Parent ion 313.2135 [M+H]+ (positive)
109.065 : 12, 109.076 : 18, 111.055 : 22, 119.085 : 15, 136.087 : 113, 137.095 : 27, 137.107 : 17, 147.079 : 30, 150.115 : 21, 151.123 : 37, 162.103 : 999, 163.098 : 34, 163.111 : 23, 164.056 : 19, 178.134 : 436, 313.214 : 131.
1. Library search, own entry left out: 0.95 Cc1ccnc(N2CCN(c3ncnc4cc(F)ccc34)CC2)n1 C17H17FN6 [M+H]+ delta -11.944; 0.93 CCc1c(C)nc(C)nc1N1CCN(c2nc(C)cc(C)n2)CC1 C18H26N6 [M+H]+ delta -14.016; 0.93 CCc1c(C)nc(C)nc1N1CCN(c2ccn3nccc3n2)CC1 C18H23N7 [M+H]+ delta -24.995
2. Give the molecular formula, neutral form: C17H24N6
3. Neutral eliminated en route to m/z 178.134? C7H9N3
4. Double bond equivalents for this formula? 9
5. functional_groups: piperazine; pyrimidine
6. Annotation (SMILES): Cc1cnc(N2CCN(c3cc(C)nc(C(C)C)n3)CC2)nc1
7. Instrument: Orbitrap ID-X
8. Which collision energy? 45% (normalized)
